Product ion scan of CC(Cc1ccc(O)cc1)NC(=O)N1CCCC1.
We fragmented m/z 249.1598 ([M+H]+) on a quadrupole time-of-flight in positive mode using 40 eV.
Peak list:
mz,intensity
107.049,100
98.060,11
72.081,8
77.039,7
135.081,6
79.054,3
115.088,3
CCS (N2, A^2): 155.7
